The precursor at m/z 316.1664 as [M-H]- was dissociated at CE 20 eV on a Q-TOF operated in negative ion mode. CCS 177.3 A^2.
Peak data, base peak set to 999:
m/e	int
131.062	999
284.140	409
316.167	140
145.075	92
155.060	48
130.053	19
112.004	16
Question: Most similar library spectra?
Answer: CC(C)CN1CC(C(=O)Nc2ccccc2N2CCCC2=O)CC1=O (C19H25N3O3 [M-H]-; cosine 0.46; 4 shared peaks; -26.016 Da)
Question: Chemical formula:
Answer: C17H23N3O3
Question: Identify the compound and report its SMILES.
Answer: COC(=O)C(CC(C)C)NC(=O)Cn1c(C)nc2ccccc21
Question: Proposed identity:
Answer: methyl 4-methyl-2-[2-(2-methyl-1H-1,3-benzodiazol-1-yl)acetamido]pentanoate
